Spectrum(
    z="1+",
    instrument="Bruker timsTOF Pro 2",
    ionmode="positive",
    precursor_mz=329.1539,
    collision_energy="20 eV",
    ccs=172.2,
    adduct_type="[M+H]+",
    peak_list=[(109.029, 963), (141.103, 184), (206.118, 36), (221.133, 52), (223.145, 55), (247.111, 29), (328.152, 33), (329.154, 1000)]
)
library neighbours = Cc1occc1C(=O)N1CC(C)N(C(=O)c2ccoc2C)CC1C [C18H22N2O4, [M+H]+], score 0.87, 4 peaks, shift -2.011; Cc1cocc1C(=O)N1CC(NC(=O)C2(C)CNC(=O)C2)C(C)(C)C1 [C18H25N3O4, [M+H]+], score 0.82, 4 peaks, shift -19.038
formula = C15H24N2O4S
fragments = 223.145 C12H19N2O2+; 221.133 C9H21N2O2S+; 206.118 C12H16NO2+; 141.103 C7H13N2O+; 109.029 C6H5O2+
smiles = Cc1occc1C(=O)N1CCCC(CNS(=O)(=O)C(C)C)C1
